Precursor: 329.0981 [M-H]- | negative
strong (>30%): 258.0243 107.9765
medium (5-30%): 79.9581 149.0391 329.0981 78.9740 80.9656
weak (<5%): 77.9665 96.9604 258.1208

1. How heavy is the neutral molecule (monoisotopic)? 330.1050
2. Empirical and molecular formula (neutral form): C14H19FN2O4S
3. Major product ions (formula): 258.0243 C10H9FNO4S-; 149.0391 C4H9N2O2S-; 79.9581 O3S-; 78.9740 HNO2S-; 77.9665 NO2S-
4. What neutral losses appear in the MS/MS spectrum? C4H9N (pyrrolidine) to 258.0243
5. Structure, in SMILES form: O=S(=O)(NCC(Cc1cccc(F)c1)C(=O)O)N1CCCC1
6. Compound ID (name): 2-[(3-fluorophenyl)methyl]-3-[(pyrrolidine-1-sulfonyl)amino]propanoic acid
7. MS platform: Bruker timsTOF Pro 2
8. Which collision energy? 20/40/60 eV combined
9. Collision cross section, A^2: 174.0
